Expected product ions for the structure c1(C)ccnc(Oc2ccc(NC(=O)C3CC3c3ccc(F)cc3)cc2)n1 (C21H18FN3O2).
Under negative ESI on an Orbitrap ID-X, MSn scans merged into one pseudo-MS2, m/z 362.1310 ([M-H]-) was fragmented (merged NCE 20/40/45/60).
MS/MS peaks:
**high (> 30 %)** 362.131 [C21H17FN3O2-],161.041 [C10H6FO-],133.046 [C9H6F-]
**mid (5–30 %)** 135.061 [C9H8F-],113.040 [C9H5-]
**low (≤ 5 %)** 200.082 [C11H10N3O-],147.056,119.062
